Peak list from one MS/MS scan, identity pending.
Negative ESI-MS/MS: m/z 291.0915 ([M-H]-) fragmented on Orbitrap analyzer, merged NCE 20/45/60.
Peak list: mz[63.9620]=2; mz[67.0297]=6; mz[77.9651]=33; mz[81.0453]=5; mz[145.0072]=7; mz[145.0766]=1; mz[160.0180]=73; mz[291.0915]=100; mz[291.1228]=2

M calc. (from [M-H]-): 291.0915 + 1.0073 = 292.0988 Da
Formula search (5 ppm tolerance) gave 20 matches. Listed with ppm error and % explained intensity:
C11H18FN2O4P -0.2 ppm, 73%
C12H18ClFN2O3 -0.8 ppm, 72%
C10H14F2N4O4 +1.6 ppm, 73%
C13H16N4O2S -2.1 ppm, 100%
Only C13H16N4O2S explains m/z 77.9651, assigning it to NO2S-; C10H14F2N4O4 does not.
Top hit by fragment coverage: C13H16N4O2S [-2.1 ppm, RDBE 8]
Breaking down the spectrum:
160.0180 C4H6N3O2S-, loss of C9H9N
145.0072 C4H5N2O2S-, loss of C9H10N2
81.0453 C4H5N2-, loss of C9H10N2O2S
77.9651 NO2S-, loss of C13H15N3
67.0297 C3H3N2-, loss of C10H12N2O2S
Assign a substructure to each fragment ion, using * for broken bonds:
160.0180 *NS(=O)(=O)c1cn(C)cn1
145.0072 *S(=O)(=O)c1cn(C)cn1
81.0453 *c1cn(C)cn1
77.9651 *NS(*)(=O)=O
Annotated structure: N-[(1R,2R)-1-amino-2,3-dihydro-1H-inden-2-yl]-1-methyl-1H-imidazole-4-sulfonamide (C13H16N4O2S), Cn1cnc(S(=O)(=O)NC2Cc3ccccc3C2N)c1
